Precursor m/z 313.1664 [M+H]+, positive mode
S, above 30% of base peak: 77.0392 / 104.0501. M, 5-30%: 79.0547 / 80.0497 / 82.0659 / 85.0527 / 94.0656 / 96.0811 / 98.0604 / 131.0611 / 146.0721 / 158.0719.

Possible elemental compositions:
C17H20N4O2 (+1.6 ppm), C14H21FN4O3 (-2.1 ppm), C16H24O6 (+5.9 ppm), C10H25N4O5P (+9.2 ppm); 30 CHNOPSFCl formulas within 10 ppm
From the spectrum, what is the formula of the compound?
C17H20N4O2
Determine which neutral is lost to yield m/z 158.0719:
C8H13NO2
What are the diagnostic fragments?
77.0392 = phenyl
Q: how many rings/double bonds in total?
10
Which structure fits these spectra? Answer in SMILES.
O=C(Cn1cnc(-c2ccccc2)n1)N1CCOCC2(CC2)C1
Which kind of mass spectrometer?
Bruker timsTOF Pro 2
Energy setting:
60 eV
CCS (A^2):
180.2
